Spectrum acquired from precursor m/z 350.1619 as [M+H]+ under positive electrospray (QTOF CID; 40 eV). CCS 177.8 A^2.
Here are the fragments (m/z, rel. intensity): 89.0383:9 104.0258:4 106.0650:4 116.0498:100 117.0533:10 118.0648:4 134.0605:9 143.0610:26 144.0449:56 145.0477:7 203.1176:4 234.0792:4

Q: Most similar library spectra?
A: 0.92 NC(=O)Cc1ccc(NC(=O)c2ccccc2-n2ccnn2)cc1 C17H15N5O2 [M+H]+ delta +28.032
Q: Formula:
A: C19H19N5O2
Q: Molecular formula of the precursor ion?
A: C19H20N5O2+
Q: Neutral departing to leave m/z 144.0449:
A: C10H14N4O
Q: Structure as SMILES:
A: CCNC(=O)c1ccc(NC(=O)c2ccccc2-n2ccnn2)c(C)c1
Q: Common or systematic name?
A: N-ethyl-3-methyl-4-[2-(1H-1,2,3-triazol-1-yl)benzamido]benzamide
